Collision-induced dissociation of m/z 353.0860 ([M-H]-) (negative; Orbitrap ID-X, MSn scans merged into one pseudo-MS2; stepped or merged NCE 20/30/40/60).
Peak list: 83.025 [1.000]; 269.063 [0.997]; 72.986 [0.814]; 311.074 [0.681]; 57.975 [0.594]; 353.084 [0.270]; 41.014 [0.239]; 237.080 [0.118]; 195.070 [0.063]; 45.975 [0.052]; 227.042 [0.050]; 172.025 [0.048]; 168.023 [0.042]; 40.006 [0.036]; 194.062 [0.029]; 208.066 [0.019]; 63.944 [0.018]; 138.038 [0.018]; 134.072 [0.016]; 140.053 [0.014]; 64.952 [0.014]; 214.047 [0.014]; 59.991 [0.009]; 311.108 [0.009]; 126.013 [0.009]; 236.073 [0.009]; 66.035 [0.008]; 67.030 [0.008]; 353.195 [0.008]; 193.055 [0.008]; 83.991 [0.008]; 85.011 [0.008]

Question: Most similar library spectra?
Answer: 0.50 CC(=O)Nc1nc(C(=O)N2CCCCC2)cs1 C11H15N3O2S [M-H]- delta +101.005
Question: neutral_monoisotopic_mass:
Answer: 354.0933
Question: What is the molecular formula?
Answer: C13H18N6O2S2
Question: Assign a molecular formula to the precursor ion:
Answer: C13H17N6O2S2-
Question: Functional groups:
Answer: amide
Question: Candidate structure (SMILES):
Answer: CC(=O)Nc1nnc(CCCCCc2nnc(NC(C)=O)s2)s1
